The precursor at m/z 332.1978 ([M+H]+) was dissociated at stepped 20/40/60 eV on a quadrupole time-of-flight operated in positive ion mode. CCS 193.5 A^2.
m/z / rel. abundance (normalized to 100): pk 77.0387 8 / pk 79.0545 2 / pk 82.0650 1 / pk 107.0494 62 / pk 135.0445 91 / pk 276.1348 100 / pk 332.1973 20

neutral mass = 331.1896
precursor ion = C18H26N3O3+
fragments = 276.1348 C14H18N3O3+; 135.0445 C8H7O2+; 107.0494 C7H7O+; 77.0387 C6H5+
neutral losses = C4H8 (butene) to 276.1348
diagnostic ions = 77.0387 = phenyl
formula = C18H25N3O3
rdbe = 8
groups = ester; aniline nitrogen; benzene ring
smiles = CC(C)(C)OC(=O)c1ccc(CNc2nnc(C(C)(C)C)o2)cc1
name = tert-butyl 4-{[(5-tert-butyl-1,3,4-oxadiazol-2-yl)amino]methyl}benzoate
